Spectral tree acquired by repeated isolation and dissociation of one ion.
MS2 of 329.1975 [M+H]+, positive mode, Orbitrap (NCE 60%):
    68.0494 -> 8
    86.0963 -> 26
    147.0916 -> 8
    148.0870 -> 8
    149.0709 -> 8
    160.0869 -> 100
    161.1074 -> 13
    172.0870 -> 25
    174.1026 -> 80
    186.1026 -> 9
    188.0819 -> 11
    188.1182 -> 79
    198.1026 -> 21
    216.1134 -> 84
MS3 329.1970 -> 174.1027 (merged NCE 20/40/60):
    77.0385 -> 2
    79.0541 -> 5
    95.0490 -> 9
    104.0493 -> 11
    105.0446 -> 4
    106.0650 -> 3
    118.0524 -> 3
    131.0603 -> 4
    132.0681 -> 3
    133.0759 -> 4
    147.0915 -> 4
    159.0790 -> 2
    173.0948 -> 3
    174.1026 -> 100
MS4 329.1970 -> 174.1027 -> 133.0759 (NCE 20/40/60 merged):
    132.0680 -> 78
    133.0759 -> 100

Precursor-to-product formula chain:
C18H25N4O2+ -(C8H13NO2)-> C10H12N3+ -(C2H3N)-> C8H9N2+
FORMULA: C18H24N4O2
SMILES: Cc1cc(C)c(C#N)c(N2CCOC(C(=O)N3CCCCC3)C2)n1
NAME: 4,6-dimethyl-2-[2-(piperidine-1-carbonyl)morpholin-4-yl]pyridine-3-carbonitrile
